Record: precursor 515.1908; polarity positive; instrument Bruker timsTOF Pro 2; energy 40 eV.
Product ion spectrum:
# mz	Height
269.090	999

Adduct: [2M+Na]+
Neutral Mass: 246.1004
Formula: C13H14N2O3
Fragments: 269.090 C13H14N2NaO3+
